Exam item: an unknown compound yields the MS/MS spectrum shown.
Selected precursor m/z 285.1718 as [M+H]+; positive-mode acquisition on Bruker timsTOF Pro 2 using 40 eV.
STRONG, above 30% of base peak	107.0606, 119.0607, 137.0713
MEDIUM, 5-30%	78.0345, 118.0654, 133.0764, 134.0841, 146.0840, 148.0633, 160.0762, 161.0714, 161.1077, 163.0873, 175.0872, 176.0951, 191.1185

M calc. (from [M+H]+): 285.1718 - 1.0073 = 284.1645 Da
Even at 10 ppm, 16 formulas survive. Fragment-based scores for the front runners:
C13H21FN4O2 -1.2 ppm, 93%
C16H20N4O +2.9 ppm, 100%
C14H25N2O2P -3.0 ppm, 93%
best_formula=C16H20N4O ppm_error=+2.9 rdbe=9
Sub-formulas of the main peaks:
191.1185 C11H15N2O+, loss of C5H6N2
137.0713 C7H9N2O+, loss of C9H12N2
133.0764 C8H9N2+, loss of C8H12N2O
119.0607 C7H7N2+, loss of C9H14N2O
107.0606 C6H7N2+, loss of C10H14N2O
Interpreted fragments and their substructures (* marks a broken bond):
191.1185 *CC1CCN(c2ncccc2OC)C1
119.0607 *C(*)CNc1ccccn1
107.0606 *CNc1ccccn1
Spectrum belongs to N-{[1-(3-methoxypyridin-2-yl)pyrrolidin-3-yl]methyl}pyridin-2-amine (C16H20N4O); structure given as COc1cccnc1N1CCC(CNc2ccccn2)C1.
Why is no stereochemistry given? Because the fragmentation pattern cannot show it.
